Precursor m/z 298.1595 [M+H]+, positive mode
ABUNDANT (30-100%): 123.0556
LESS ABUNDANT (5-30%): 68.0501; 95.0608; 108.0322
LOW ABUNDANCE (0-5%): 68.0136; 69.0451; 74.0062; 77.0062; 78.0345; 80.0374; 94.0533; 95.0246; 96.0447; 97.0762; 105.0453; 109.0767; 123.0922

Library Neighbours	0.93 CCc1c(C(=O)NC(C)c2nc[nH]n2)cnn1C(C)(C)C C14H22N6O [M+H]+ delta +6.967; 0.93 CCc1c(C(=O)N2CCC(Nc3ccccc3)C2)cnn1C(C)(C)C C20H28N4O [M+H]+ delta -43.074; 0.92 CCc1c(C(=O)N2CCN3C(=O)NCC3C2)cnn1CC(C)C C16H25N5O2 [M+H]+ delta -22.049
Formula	C14H23N3O2S
Fragments	123.0556 C6H7N2O+; 109.0767 C6H9N2+; 95.0608 C5H7N2+; 68.0501 C4H6N+
Smiles	O=C(c1cnn(CC(C)C)c1CC)N1CC[S+]([O-])CC1
Instrument	Bruker timsTOF Pro 2
Collision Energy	60 eV
Ccs	171.1
